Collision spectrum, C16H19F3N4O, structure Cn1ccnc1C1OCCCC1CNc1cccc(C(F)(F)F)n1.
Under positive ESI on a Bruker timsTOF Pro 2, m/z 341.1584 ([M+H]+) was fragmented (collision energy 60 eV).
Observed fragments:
strong (>30%): 95.0608 107.0607 121.0764 122.0842 128.0312 133.0763 149.1078 155.0420 167.1184 175.0481
medium (5-30%): 81.0446 83.0606 96.0681 105.0451 109.0762 120.0685 134.0837 135.0915 146.0213 147.0923
CCS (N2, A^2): 168.2
